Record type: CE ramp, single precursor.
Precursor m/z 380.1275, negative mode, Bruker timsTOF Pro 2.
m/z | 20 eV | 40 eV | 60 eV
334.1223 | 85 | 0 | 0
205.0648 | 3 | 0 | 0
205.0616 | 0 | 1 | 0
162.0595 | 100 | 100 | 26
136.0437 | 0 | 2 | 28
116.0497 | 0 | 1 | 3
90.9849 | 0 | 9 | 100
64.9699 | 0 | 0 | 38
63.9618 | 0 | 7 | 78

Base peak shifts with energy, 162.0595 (C6H12NO2S-) first, then 90.9849 (C2H3O2S-) at the top of the ramp.
The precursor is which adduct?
[M+HCOO]-
What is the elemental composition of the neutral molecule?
C16H21N3O3S
SMILES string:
CC1CCS(=O)(=O)CCN1C(=O)NCCc1cccc(C#N)c1
